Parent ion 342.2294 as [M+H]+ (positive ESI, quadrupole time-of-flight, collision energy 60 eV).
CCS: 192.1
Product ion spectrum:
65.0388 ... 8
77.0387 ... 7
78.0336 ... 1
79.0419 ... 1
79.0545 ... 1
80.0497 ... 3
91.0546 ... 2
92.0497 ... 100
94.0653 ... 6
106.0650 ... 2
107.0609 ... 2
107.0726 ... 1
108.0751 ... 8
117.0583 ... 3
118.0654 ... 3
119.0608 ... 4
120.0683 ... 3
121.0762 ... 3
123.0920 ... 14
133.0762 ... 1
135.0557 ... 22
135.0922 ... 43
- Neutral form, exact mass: 341.2216
- What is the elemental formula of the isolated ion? C19H28N5O+
- Propose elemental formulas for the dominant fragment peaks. 135.0922 C8H11N2+, 135.0557 C7H7N2O+, 123.0920 C7H11N2+, 119.0608 C7H7N2+, 118.0654 C8H8N+, 94.0653 C6H8N+, 92.0497 C6H6N+, 77.0387 C6H5+
- Annotate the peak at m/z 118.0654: C8H8N+
- What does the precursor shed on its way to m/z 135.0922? C11H17N3O
- Formula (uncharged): C19H27N5O
- How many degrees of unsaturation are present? 9
- Substructures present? amide, aniline nitrogen, pyridine, pyrazole
- Name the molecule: 1-tert-butyl-3-cyclopropyl-N-{[2-(dimethylamino)pyridin-3-yl]methyl}-1H-pyrazole-5-carboxamide
- Connectivity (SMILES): CN(C)c1ncccc1CNC(=O)c1cc(C2CC2)nn1C(C)(C)C
